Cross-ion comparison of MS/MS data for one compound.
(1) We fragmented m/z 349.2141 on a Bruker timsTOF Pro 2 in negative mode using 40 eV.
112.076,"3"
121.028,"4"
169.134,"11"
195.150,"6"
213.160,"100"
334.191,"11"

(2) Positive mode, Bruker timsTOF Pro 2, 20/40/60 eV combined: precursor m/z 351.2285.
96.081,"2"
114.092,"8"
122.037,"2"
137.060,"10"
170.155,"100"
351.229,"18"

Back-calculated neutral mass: 350.2214 from 349.2141 as [M-H]-; 350.2212 from 351.2285 as [M+H]+.
formula: C19H30N2O4
fragments: from the [M-H]- precursor, 334.191 C18H26N2O4-, 213.160 C11H21N2O2-, 195.150 C11H19N2O-, 169.134 C9H17N2O-, 121.028 C7H5O2-
smiles: COc1ccc(CNC(=O)C(C(C)C)N2CC(C)OC(C)C2)cc1O
